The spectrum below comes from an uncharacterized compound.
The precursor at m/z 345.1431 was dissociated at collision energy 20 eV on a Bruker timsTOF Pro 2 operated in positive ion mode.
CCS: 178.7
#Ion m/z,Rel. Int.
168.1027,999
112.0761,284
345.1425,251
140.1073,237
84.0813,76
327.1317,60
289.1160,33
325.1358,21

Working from [M+H]+: M = 345.1431 - 1.0073 = 344.1358 Da.
Formula: C16H19F3N2O3, +3.0 ppm, RDBE 7 (one of 71 candidates at 10 ppm).
Proposed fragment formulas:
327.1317 C16H18F3N2O2+, loss of water (H2O)
289.1160 C13H16F3N2O2+, loss of C3H4O
140.1073 C8H14NO+, loss of C8H6F3NO2
112.0761 C6H10NO+, loss of C10H10F3NO2
84.0813 C5H10N+, loss of C11H10F3NO3; tetrahydropyridinium (piperidine type)
Substructures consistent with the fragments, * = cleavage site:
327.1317 *c1ccc(C(F)(F)F)cc1NC(=O)C1CCCN(C(=O)CC)C1
289.1160 *N1CCCC(C(=O)Nc2cc(C(F)(F)F)ccc2O)C1
140.1073 *C1CCCN(C(=O)CC)C1
84.0813 *C1CCCN(*)C1
Result: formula C16H19F3N2O3, SMILES CCC(=O)N1CCCC(C(=O)Nc2cc(C(F)(F)F)ccc2O)C1
